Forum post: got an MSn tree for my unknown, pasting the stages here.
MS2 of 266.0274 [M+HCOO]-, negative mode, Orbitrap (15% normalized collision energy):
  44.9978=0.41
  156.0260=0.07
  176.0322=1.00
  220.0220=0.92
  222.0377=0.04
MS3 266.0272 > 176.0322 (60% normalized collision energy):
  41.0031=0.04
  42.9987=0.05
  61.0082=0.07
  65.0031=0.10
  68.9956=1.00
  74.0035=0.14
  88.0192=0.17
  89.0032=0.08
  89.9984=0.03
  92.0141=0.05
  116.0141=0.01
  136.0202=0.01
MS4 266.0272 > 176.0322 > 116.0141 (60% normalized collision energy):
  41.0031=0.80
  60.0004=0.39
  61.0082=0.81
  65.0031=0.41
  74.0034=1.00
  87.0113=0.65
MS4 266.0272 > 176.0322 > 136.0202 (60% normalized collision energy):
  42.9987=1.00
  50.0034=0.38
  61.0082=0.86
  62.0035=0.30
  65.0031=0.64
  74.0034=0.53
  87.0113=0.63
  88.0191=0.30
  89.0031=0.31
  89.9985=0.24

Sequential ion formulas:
C9H7F3NO5- -(C2H2O4)-> C7H5F3NO- -(F3H3)-> C7H2NO-
C9H7F3NO5- -(C2H2O4)-> C7H5F3NO- -(F2H2)-> C7H3FNO-
Formula	C8H6F3NO3
Smiles	O=C(O)c1cccn(CC(F)(F)F)c1=O
Name	2-Oxo-1-(2,2,2-trifluoroethyl)-1,2-dihydropyridine-3-carboxylic acid
